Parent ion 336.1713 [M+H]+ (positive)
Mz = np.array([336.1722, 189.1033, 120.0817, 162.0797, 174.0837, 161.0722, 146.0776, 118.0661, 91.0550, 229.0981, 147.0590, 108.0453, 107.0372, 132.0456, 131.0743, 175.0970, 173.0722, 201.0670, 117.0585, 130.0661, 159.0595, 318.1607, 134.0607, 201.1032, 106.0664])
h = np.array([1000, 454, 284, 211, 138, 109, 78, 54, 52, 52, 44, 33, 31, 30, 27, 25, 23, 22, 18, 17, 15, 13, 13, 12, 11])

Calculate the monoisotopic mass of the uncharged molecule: 335.1634
Possible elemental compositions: C15H24F3N3S (-0.8 ppm), C20H21N3O2 (+1.9 ppm), C10H19F2N9O2 (+3.1 ppm), C13H18FN9O (+6.5 ppm), C15H19F2N7 (-8.9 ppm); 36 CHNOPSFCl formulas within 10 ppm
Provide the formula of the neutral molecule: C20H21N3O2
What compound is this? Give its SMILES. CCc1nc2cc(NC3CCN(c4ccc(C)cc4)C3=O)ccc2o1
MS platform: Bruker timsTOF Pro 2
Which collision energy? stepped 20/40/60 eV
CCS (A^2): 192.1
